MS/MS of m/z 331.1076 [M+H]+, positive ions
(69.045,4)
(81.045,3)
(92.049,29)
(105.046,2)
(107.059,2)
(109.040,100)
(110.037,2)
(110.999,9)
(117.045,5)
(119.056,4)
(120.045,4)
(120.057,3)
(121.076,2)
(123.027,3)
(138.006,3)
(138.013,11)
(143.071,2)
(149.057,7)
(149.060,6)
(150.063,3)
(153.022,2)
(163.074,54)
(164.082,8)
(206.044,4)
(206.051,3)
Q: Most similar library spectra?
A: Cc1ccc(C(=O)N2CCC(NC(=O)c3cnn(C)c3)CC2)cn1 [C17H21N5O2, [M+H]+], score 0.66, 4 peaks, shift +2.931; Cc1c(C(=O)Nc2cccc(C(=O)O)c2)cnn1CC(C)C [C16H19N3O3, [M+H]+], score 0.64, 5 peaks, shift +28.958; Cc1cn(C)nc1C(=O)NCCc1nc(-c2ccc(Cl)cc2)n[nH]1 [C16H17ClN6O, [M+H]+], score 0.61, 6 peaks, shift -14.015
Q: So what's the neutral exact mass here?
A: 330.0996
Q: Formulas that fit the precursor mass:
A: C15H15ClN6O (+2.2 ppm), C13H25ClFO2PS (+5.4 ppm), C14H19ClN2O5 (+6.3 ppm), C16H10N8O (+7.8 ppm); 78 CHNOPSFCl formulas within 10 ppm
Q: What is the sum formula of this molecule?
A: C15H15ClN6O
Q: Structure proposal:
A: [nH]1nc(-c2ccc(Cl)cc2)nc1CCNC(=O)c1ccnn1C
Q: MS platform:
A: Bruker timsTOF Pro 2
Q: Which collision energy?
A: 60 eV
Q: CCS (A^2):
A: 179.2
